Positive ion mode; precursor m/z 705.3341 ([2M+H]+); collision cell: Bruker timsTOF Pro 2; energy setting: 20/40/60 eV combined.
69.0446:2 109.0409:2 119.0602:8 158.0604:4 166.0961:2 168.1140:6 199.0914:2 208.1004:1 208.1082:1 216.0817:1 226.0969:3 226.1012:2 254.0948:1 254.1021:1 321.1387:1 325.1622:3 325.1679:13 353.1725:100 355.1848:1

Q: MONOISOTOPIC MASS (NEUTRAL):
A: 352.1648
Q: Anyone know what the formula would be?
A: C18H20N6O2
Q: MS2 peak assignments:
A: 353.1725 C18H21N6O2+, 168.1140 C8H14N3O+, 119.0602 C7H7N2+
Q: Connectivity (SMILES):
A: COC1CC(c2ncc[nH]2)N(C(=O)c2cn(-c3ccccc3C)nn2)C1
